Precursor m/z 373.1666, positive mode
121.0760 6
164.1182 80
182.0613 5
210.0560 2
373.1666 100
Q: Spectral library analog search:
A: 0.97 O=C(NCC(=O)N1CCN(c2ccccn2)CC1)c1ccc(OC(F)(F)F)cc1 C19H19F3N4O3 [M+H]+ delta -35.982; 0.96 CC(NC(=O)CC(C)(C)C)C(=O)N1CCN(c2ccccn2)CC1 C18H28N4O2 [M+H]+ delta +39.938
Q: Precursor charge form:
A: [M+H]+
Q: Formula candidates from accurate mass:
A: C16H25ClF4N2O (+0.5 ppm), C19H21FN4O3 (-1.2 ppm), C16H27F3O4S (+3.0 ppm), C22H28OS2 (+3.1 ppm); 42 CHNOPSFCl formulas within 5 ppm
Q: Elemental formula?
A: C19H21FN4O3
Q: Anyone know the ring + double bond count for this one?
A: 11
Q: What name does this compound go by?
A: 2-(4-FLUOROPHENOXY)-N-{2-OXO-2-[4-(PYRIDIN-2-YL)PIPERAZIN-1-YL]ETHYL}ACETAMIDE
Q: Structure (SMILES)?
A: O=C(COc1ccc(F)cc1)NCC(=O)N1CCN(c2ccccn2)CC1
Q: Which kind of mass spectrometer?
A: Orbitrap ID-X
Q: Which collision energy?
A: NCE 20
